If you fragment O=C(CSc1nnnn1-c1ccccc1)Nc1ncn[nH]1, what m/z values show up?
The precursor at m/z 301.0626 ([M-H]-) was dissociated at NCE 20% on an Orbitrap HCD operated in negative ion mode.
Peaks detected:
peak(109.0149, 25)[C3HN4O-] peak(117.0452, 100) peak(155.0025, 5)[C4H3N4OS-] peak(184.0620, 22) peak(227.0788, 10) peak(258.0445, 20) peak(301.0612, 2)[C11H9N8OS-]
